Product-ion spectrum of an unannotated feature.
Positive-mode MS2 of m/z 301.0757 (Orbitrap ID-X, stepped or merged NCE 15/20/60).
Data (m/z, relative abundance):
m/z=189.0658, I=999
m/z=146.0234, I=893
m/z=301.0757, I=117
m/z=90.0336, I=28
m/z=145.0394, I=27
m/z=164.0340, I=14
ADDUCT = [M+H]+
NEUTRAL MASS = 300.0681
PRECURSOR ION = C14H13N4O2S+
FORMULA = C14H12N4O2S
SMILES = O=c1[nH]c2ccccc2c(=O)n1CCSc1ncccn1
